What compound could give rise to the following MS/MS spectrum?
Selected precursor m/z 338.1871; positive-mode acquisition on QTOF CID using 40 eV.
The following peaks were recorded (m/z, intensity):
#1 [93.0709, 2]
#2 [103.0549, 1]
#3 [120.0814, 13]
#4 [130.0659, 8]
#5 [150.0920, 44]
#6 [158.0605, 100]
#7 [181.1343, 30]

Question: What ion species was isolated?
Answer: [M+H]+
Question: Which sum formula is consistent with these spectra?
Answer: C20H23N3O2
Question: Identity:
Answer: N-[(4-methoxy-3,5-dimethylpyridin-2-yl)methyl]-N,2-dimethyl-1H-indole-3-carboxamide
Question: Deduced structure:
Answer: COc1c(C)cnc(CN(C)C(=O)c2c(C)[nH]c3ccccc23)c1C
